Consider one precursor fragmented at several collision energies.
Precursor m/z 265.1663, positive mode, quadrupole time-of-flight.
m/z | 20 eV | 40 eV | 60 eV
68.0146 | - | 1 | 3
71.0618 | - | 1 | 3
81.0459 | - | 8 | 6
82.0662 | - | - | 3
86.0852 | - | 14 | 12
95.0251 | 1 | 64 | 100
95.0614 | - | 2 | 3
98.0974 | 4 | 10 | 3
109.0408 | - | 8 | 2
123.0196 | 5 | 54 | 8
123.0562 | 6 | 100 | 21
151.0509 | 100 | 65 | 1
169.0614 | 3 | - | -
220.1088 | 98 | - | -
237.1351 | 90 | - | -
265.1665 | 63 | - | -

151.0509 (C7H7N2O2+) is most intense at low collision energy but is overtaken by 95.0251 (C4H3N2O+) at high collision energy.
Precursor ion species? [M+H]+. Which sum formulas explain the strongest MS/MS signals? 237.1351 C11H17N4O2+, 220.1088 C11H14N3O2+, 151.0509 C7H7N2O2+, 123.0562 C6H7N2O+, 123.0196 C5H3N2O2+, 98.0974 C6H12N+, 95.0251 C4H3N2O+, 86.0852 C4H10N2+. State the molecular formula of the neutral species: C13H20N4O2. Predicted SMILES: CCOc1cnc(C(=O)N2CCC(N(C)C)C2)cn1.
